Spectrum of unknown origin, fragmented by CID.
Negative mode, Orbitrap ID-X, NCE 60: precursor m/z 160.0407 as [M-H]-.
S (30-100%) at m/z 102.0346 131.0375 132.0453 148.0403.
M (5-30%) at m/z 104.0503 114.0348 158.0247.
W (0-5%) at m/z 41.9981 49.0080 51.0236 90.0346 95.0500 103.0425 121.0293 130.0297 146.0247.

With [M-H]- as the ion type, we get M = 160.0407 + 1.0073 = 161.0480.
Lone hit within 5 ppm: C9H7NO2; error +1.9 ppm; RDBE 7.
Fragment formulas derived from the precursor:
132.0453 C8H6NO-, loss of carbon monoxide (CO)
131.0375 C8H5NO-, loss of CHO
130.0297 C8H4NO-, loss of formaldehyde (CH2O)
114.0348 C8H4N-, loss of CH2O2
104.0503 C7H6N-, loss of C2O2
103.0425 C7H5N-, loss of C2HO2
102.0346 C7H4N-, loss of C2H2O2
Record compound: 4-hydroxy-1H-indole-3-carbaldehyde [C9H7NO2] O=Cc1c[nH]c2cccc(O)c12
Natural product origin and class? Alkaloids > Tryptophan alkaloids > Simple indole alkaloids
